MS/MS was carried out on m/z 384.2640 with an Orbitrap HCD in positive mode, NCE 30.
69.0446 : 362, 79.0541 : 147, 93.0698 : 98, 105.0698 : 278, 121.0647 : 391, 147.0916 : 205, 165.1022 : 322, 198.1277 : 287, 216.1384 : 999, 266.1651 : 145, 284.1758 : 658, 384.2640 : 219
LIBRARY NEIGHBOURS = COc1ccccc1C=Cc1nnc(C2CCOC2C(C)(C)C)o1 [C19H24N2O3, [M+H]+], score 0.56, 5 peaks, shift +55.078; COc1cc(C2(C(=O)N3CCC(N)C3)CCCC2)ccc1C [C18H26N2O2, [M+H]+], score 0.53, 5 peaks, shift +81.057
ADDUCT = [M+H]+
CANDIDATE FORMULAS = C15H37N5O4S (+0.3 ppm), C23H33N3O2 (-1.4 ppm), C14H35FN7O2P (-1.7 ppm); 17 CHNOPSFCl formulas within 5 ppm
FORMULA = C23H33N3O2
FRAGMENTS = 284.1758 C17H22N3O+, 216.1384 C14H18NO+, 198.1277 C14H16N+, 165.1022 C9H13N2O+, 147.0916 C9H11N2+, 121.0647 C8H9O+, 105.0698 C8H9+, 69.0446 C3H5N2+
RDBE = 9
SMILES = OC1CC(Cn2cccn2)CC1NCc1ccccc1COC1CCCCC1
